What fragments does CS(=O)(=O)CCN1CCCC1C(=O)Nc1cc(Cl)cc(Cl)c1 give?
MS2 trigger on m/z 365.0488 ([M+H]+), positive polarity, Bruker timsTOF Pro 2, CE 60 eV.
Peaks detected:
s > 30 %: 96.081 [C6H10N+], 97.089 [C6H11N+], 176.075 [C7H14NO2S+] | m 5–30 %: 82.065 [C5H8N+] | w ≤ 5 %: 68.050 [C4H6N+], 78.985 [CH3O2S+], 94.066 [C6H8N+], 107.016 [C3H7O2S+], 173.988 [C7H6Cl2N+]
